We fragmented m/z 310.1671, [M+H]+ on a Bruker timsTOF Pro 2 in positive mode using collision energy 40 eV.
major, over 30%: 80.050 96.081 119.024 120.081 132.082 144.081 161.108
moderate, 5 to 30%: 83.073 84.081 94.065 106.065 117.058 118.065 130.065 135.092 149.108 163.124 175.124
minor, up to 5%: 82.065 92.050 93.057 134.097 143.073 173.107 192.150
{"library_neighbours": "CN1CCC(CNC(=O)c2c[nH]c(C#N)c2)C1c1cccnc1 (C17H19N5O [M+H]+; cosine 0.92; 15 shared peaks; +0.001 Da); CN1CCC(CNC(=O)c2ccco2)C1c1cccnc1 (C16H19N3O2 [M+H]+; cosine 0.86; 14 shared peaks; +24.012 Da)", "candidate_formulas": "C14H28FNOS2 (+0.6 ppm), C17H19N5O (+2.8 ppm), C17H27NS2 (+4.3 ppm); 21 CHNOPSFCl formulas within 10 ppm", "formula": "C17H19N5O", "precursor_ion": "C17H20N5O+", "fragments": "161.108 C10H13N2+, 120.081 C8H10N+, 96.081 C6H10N+", "name": "4-cyano-N-{[(2R,3S)-1-methyl-2-(pyridin-3-yl)pyrrolidin-3-yl]methyl}-1H-pyrrole-2-carboxamide", "smiles": "CN1CCC(CNC(=O)c2cc(C#N)c[nH]2)C1c1cccnc1"}
